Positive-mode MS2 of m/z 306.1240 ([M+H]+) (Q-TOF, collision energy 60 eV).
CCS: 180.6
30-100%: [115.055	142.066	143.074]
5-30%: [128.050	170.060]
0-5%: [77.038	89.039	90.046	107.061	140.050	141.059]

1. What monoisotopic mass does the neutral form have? 305.1164
2. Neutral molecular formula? C18H15N3O2
3. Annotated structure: Cc1ccc2cc(C(=O)Nc3ccc(C(N)=O)cc3)ccc2n1
4. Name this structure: N-(4-carbamoylphenyl)-2-methylquinoline-6-carboxamide
